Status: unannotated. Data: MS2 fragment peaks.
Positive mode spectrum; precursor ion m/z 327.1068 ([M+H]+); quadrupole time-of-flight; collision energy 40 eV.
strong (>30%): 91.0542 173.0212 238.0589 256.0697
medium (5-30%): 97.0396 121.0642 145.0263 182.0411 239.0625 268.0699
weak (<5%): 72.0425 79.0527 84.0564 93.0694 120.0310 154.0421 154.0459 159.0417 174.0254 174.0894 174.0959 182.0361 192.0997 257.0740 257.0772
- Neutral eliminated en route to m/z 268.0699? C2H5NO
- Molecular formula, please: C14H13F3N4O2
- RDBE: 9
- Structure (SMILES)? NC(=O)CCn1ccc(NC(=O)c2ccc(C(F)(F)F)cc2)n1
